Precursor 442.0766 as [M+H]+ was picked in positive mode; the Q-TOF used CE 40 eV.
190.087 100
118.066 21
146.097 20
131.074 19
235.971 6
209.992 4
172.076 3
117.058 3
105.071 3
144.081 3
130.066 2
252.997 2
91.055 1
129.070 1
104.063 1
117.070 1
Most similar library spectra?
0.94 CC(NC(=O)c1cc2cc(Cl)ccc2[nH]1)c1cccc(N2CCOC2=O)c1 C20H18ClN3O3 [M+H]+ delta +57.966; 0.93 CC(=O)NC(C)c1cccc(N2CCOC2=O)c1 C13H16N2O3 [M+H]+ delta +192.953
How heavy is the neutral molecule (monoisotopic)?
441.0688
Chemical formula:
C21H20BrN3O3
Peak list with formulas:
235.971 C10H7BrNO+, 209.992 C9H9BrN+, 190.087 C11H12NO2+, 172.076 C11H10NO+, 146.097 C10H12N+, 131.074 C9H9N+, 118.066 C8H8N+, 117.058 C8H7N+
Proposed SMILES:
Cc1c(Br)ccc2[nH]c(C(=O)NC(C)c3cccc(N4CCOC4=O)c3)cc12
Best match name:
5-bromo-4-methyl-N-{1-[3-(2-oxo-1,3-oxazolidin-3-yl)phenyl]ethyl}-1H-indole-2-carboxamide
